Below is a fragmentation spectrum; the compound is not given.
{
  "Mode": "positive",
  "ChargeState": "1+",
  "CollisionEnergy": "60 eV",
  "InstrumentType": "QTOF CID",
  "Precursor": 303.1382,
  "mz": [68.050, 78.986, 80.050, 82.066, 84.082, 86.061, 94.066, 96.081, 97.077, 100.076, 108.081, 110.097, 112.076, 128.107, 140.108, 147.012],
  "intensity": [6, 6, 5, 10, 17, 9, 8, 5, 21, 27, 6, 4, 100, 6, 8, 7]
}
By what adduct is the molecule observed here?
[M+H]+
Neutral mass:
302.1300
Composition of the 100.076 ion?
C5H10NO+
Any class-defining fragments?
100.076 = methylene-morpholinium
MolecularFormula:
C13H22N2O4S
Substructures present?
amide; tertiary amine; morpholine
Give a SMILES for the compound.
CS(=O)(=O)C1(C(=O)NCC2(N3CCOCC3)CC2)CC1
